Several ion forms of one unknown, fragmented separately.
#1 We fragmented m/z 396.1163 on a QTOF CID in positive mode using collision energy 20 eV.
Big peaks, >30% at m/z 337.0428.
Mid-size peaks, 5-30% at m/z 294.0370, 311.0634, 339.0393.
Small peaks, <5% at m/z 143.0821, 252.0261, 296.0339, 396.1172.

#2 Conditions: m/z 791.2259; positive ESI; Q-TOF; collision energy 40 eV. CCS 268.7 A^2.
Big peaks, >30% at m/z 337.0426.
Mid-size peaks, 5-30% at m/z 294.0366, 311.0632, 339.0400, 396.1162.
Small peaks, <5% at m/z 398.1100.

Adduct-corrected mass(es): 395.1090 from 396.1163 as [M+H]+, 395.1093 from 791.2259 as [2M+H]+.
Formula: C16H21N5O3S2
Key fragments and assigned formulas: from the [M+H]+ precursor, 337.0428 C13H13N4O3S2+; 311.0634 C12H15N4O2S2+; 294.0370 C12H12N3O2S2+
Structure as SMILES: CCOc1ccccc1Nc1nnc(SCC(=O)NC(=O)NC(C)C)s1
